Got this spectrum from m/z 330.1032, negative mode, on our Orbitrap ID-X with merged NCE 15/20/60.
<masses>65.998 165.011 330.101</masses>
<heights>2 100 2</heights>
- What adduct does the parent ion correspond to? [M-H]-
- Suggest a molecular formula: C15H17N5O2S
- Looking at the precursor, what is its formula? C15H16N5O2S-
- Moieties: amide; thiophene; pyrazole; pyrimidine
- Compound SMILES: CCn1nccc1C(=O)NCCn1c(C)nc2sccc2c1=O
